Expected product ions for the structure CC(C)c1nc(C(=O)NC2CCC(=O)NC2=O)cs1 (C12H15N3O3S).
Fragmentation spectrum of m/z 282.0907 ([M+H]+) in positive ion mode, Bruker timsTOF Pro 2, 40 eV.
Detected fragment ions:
83.9907 8 C3H2NS+
126.0377 12 C6H8NS+
153.0483 2 C7H9N2S+
154.0324 100 C7H8NOS+
172.0436 2
